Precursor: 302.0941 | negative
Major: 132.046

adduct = [M-H]-
formula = C18H13N3O2
smiles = Cc1ccc2oc(C(=O)Nc3cccc4cnccc34)cc2n1
instrument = Bruker timsTOF Pro 2
collision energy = 40 eV
ccs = 174.8
